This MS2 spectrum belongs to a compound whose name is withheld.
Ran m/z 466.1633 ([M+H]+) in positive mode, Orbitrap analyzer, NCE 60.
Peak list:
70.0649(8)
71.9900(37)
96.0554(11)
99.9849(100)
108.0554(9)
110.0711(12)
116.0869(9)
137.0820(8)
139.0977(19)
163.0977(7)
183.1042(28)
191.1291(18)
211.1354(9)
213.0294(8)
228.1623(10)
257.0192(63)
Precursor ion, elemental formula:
C20H23F3N7OS+
m/z 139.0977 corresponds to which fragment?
C6H11N4+
What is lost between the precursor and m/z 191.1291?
C10H8F3N3OS
Molecular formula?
C20H22F3N7OS
Any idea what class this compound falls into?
Thiazoles
Best-matching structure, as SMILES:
Cn1ncc(NC(=O)c2nc(-c3c(F)cccc3F)sc2N)c1N1CCC(N)C(F)CC1
